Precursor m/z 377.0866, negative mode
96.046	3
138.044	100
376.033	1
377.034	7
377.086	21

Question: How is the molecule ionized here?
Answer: [M-H]-
Question: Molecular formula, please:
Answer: C18H23BrN2O2
Question: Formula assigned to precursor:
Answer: C18H22BrN2O2-
Question: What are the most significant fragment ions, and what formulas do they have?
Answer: 138.044 C6H6N2O2-, 96.046 C5H6NO-
Question: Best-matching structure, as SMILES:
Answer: Cc1cc(CC(=O)NC(C)(CC(C)C)c2cccc(Br)c2)no1
Question: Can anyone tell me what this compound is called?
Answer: N-[2-(3-bromophenyl)-4-methylpentan-2-yl]-2-(5-methyl-1,2-oxazol-3-yl)acetamide
Question: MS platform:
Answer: Bruker timsTOF Pro 2
Question: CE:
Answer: 20 eV
Question: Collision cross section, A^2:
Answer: 184.4
